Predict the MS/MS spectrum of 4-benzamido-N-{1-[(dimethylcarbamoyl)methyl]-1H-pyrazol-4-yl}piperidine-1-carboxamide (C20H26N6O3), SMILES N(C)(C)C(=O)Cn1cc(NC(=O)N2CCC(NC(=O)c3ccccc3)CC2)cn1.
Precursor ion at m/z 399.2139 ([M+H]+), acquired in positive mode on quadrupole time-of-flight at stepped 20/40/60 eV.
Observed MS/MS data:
77.0391 ... 16% C6H5+; 84.0812 ... 7% C5H10N+; 105.0339 ... 100% C7H5O+; 122.0354 ... 15% C5H4N3O+; 195.0885 ... 47% C8H11N4O2+; 205.1346 ... 31% C12H17N2O+; 231.1139 ... 95% C13H15N2O2+; 399.2152 ... 58% C20H27N6O3+
Ion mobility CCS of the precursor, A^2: 207.0
